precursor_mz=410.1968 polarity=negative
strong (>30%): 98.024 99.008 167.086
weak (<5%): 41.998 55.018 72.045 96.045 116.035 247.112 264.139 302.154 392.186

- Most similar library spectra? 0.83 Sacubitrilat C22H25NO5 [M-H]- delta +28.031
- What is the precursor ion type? [M-H]-
- Formula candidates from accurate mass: C16H33N3O7S (+0.4 ppm), C24H29NO5 (-1.2 ppm), C20H25F4N5 (-1.3 ppm), C25H33NS2 (-3.3 ppm); 38 CHNOPSFCl formulas within 5 ppm
- Anyone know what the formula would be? C24H29NO5
- For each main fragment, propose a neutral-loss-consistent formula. 264.139 C18H18NO-, 167.086 C13H11-, 116.035 C4H6NO3-, 99.008 C4H3O3-, 98.024 C4H4NO2-, 55.018 C3H3O-
- Enter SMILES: CCOC(=O)C(C)CC(Cc1ccc(-c2ccccc2)cc1)NC(=O)CCC(=O)O
- Identify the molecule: Sacubitril
- Instrument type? Orbitrap ID-X
- Which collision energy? 30% (normalized)
